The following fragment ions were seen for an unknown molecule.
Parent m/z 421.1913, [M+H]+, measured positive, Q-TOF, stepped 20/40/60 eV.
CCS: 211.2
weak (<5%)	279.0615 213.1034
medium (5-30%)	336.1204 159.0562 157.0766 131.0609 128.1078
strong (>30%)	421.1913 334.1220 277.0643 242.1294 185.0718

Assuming [M+H]+, subtracting the adduct gives 421.1913 - 1.0073 = 420.1840 Da for the neutral.
Of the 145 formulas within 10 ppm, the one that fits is C20H28N4O4S (+2.1 ppm, RDBE 9).
So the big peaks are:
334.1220 C16H20N3O3S+, loss of morpholine (C4H9NO)
277.0643 C13H13N2O3S+, loss of C7H16N2O
242.1294 C14H16N3O+, loss of C6H13NO3S
185.0718 C11H9N2O+, loss of C9H20N2O3S
128.1078 C7H14NO+, loss of C13H15N3O3S
Substructure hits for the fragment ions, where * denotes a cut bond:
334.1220 *CC(C)NC(=O)c1ccc2c(c1)nc(C)n2C1CCS(=O)(=O)C1
277.0643 *C(=O)c1ccc2c(c1)nc(C)n2C1CCS(=O)(=O)C1
128.1078 *C(C)CN1CCOCC1
Solution: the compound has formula C20H28N4O4S and SMILES Cc1nc2cc(C(=O)NC(C)CN3CCOCC3)ccc2n1C1CCS(=O)(=O)C1.
